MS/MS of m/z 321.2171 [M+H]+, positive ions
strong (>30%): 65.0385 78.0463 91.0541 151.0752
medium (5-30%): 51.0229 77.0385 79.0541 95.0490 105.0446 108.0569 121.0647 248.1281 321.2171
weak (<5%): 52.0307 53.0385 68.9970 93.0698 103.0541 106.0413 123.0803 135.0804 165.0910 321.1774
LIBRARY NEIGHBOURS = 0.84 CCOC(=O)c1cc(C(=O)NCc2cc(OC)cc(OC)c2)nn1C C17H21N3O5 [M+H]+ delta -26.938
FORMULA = C18H28N2O3
SMILES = COc1cc(CN2CCC(C(=O)NC(C)(C)C)C2)cc(OC)c1
INSTRUMENT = Orbitrap ID-X, MSn scans merged into one pseudo-MS2
COLLISION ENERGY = NCE 20/40/45/60 merged
